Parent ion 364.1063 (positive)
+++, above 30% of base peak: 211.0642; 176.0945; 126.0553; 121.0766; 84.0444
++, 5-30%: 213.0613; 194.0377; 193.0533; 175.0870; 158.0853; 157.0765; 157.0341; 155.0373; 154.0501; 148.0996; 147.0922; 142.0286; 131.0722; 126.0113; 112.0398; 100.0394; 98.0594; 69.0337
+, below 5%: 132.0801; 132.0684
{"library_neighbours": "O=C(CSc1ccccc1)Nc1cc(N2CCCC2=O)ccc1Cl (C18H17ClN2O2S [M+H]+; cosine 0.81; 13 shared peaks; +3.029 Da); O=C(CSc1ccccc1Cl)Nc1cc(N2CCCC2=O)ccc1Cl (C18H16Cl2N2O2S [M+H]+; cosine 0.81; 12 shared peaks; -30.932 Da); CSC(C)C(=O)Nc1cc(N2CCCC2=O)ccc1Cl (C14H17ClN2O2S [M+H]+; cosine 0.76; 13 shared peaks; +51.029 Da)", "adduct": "[M+H]+", "neutral_mass": "363.0986", "candidate_formulas": "C17H18ClN3O4 (+1.2 ppm), C9H23Cl2N7O2S (-5.7 ppm), C11H24F2N3O2PS2 (-7.0 ppm); 111 CHNOPSFCl formulas within 10 ppm", "formula": "C17H18ClN3O4", "precursor_ion": "C17H19ClN3O4+", "fragments": "211.0642 C10H12ClN2O+, 193.0533 C10H10ClN2+, 175.0870 C10H11N2O+, 155.0373 C7H8ClN2+, 147.0922 C9H11N2+, 126.0553 C6H8NO2+, 112.0398 C5H6NO2+, 84.0444 C4H6NO+", "smiles": "O=C(CCN1C(=O)CCC1=O)Nc1cc(N2CCCC2=O)ccc1Cl", "instrument": "Bruker timsTOF Pro 2", "collision_energy": "60 eV", "ccs": "177.0"}
